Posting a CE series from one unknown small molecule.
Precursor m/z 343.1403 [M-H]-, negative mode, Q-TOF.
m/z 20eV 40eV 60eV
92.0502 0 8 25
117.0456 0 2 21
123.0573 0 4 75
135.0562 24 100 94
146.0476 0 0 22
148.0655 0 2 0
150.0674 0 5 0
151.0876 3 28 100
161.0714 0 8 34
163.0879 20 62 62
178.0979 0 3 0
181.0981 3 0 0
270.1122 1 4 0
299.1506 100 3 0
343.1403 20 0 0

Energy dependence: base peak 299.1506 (C16H19N4O2-) at low CE -> 151.0876 (C8H11N2O-) at high CE.
Fragments	299.1506 C16H19N4O2-, 163.0879 C9H11N2O-, 161.0714 C9H9N2O-, 151.0876 C8H11N2O-, 135.0562 C7H7N2O-, 123.0573 C6H7N2O-, 117.0456 C7H5N2-, 92.0502 C6H6N-
Formula	C17H20N4O4
Smiles	CCc1n[nH]c(=O)c(CNC(=O)c2ccc(C(=O)O)c(C)n2)c1CC
